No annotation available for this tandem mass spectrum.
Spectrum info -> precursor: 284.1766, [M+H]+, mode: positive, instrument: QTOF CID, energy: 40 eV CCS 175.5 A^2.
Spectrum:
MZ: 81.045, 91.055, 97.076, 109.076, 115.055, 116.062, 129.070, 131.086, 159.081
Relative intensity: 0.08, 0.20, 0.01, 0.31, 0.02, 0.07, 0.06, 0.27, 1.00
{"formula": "C17H21N3O", "groups": "amide, benzene ring, imidazole", "smiles": "CCn1ccnc1CNC(=O)c1ccc2c(c1)CCCC2"}
